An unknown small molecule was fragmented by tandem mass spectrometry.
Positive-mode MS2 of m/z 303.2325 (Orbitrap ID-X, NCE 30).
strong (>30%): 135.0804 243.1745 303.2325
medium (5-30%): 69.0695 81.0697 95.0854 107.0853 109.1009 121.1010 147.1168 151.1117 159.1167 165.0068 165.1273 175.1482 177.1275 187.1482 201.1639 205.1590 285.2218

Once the [M+H-H2O]+ adduct is accounted for, M = 303.2325 + 17.0033 = 320.2358 Da.
How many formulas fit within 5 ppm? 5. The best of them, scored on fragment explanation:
C13H32N6OS -0.1 ppm, 25%
C17H33FO4 -1.6 ppm, 22%
C20H32O3 +2.0 ppm, 94%
C15H33ClN4O +4.7 ppm, 56%
C15H33ClN4O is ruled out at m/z 285.2218, a fragment that C20H32O3 explains as C20H29O+.
Looks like C20H32O3 is the answer: fragments fit, +2.0 ppm, RDBE 5.
Formulas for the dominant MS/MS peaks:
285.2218 C20H29O+, loss of water (H2O)
243.1745 C17H23O+, loss of C3H8O
177.1275 C12H17O+, loss of C8H14O
135.0804 C9H11O+, loss of C11H20O
121.1010 C9H13+, loss of C11H18O2
95.0854 C7H11+, loss of C13H20O2
81.0697 C6H9+, loss of C14H22O2
Any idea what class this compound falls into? Diterpenoids
Which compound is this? DITERPENE DERIV 329, C20H32O3, SMILES CC(CCC1(C)C(C)CCC2(C)C(C)=CC(=O)CC21)CC(=O)O.
A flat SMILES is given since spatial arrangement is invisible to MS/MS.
